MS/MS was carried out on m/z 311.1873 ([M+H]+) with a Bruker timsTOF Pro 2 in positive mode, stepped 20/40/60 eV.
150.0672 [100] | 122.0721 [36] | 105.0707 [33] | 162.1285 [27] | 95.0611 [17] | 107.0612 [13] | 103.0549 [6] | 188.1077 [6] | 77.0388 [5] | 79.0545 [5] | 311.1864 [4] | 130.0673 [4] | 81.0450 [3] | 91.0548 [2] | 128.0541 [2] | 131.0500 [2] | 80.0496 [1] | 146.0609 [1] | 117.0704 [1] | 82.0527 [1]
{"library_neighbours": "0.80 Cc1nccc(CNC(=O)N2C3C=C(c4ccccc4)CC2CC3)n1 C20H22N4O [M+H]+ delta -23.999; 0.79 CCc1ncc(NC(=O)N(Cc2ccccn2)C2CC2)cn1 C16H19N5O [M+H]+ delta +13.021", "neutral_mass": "310.1794", "formula": "C18H22N4O", "precursor_ion": "C18H23N4O+", "fragments": "162.1285 C11H16N+; 150.0672 C7H8N3O+; 122.0721 C6H8N3+; 105.0707 C8H9+; 95.0611 C5H7N2+", "rdbe": "10", "groups": "urea, benzene ring, pyrimidine", "smiles": "C=CCN(CCc1ccccc1)C(=O)NCc1ccnc(C)n1"}
